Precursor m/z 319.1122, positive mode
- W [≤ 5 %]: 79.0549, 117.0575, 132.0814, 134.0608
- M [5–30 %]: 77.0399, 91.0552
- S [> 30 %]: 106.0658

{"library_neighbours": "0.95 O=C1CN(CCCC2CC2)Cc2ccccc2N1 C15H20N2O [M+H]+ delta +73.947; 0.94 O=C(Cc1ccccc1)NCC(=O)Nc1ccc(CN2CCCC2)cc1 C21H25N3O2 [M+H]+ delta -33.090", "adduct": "[M+H]+", "neutral_mass": "318.1038", "formula": "C16H18N2O3S", "precursor_ion": "C16H19N2O3S+", "fragments": "106.0658 C7H8N+; 91.0552 C7H7+; 79.0549 C6H7+; 77.0399 C6H5+", "rdbe": "9", "smiles": "N(C(=O)C(C)N)c1ccccc1CS(=O)(=O)c1ccccc1", "instrument": "Bruker timsTOF Pro 2", "collision_energy": "60 eV", "ccs": "171.4"}
